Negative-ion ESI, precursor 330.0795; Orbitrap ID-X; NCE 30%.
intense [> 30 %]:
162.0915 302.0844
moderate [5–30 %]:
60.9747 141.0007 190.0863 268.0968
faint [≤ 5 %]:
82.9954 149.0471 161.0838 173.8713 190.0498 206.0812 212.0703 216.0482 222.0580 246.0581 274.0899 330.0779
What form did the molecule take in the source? [M-H]-. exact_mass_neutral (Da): 331.0878. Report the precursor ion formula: C17H16NO4S-. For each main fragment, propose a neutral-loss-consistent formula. 302.0844 C16H16NO3S-; 206.0812 C11H12NO3-; 190.0863 C11H12NO2-; 162.0915 C10H12NO-; 161.0838 C10H11NO-; 141.0007 C6H5O2S-; 82.9954 C4H3S-. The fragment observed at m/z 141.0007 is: C6H5O2S-. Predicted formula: C17H17NO4S. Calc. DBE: 10. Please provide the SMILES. O=C(COC(=O)c1ccc(C)c(NC(=O)CC)c1)c1cccs1.
